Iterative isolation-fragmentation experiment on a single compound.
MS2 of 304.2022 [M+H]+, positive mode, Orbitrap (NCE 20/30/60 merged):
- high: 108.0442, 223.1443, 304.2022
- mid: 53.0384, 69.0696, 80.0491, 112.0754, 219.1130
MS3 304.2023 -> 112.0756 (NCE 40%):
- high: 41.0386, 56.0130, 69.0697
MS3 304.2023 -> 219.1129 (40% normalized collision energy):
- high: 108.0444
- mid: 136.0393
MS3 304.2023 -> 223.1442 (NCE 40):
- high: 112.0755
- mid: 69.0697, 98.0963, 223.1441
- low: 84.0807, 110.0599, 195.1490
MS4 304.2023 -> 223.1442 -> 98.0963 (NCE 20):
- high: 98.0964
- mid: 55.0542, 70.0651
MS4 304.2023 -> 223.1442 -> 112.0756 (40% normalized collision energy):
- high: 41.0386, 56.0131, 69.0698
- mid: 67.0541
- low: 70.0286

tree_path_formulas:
C17H26N3O2+ -(C11H16N2O)-> C6H10NO+
C17H26N3O2+ -(C5H11N)-> C12H15N2O2+
C17H26N3O2+ -(C5H7N)-> C12H19N2O2+ -(C6H7NO2)-> C6H12N+
C17H26N3O2+ -(C5H7N)-> C12H19N2O2+ -(C6H9NO)-> C6H10NO+
FORMULA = C17H25N3O2
SMILES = Cn1cccc1C(=O)N1CCC(C(=O)N2CCCCC2)CC1
NAME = 1-(1-methyl-1H-pyrrole-2-carbonyl)-4-(piperidine-1-carbonyl)piperidine
